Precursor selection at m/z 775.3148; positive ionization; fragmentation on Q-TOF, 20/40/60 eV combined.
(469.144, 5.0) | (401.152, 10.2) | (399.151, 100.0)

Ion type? [2M+Na]+
Provide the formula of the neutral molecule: C20H25FN2O2S
PRECURSOR_FORMULA: C40H50F2N4NaO4S2+
Major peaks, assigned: 399.151 C20H25FN2NaO2S+
